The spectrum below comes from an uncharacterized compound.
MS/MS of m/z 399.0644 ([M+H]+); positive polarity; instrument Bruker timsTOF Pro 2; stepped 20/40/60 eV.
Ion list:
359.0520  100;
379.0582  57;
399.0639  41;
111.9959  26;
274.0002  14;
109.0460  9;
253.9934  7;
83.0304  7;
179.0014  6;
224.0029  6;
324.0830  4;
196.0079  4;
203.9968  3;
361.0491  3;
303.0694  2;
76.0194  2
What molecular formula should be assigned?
C17H11ClF4N4O
Assigned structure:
Cc1ccc(F)c(NC(=O)c2cnn(-c3ncccc3Cl)c2C(F)(F)F)c1
